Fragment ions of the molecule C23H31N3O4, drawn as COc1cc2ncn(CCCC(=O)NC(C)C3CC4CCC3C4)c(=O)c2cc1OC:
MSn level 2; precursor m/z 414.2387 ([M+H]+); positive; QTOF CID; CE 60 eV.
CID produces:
Ion m/z	relative abundance	assignment
67.0545	0.07	C5H7+
81.0703	0.47	C6H9+
86.0604	1.00	C4H8NO+
123.1172	0.09	C9H15+
189.0663	0.13	C10H9N2O2+
207.0767	0.09	C10H11N2O3+
219.0770	0.08	C11H11N2O3+
247.1079	0.10	C13H15N2O3+
CCS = 202.9
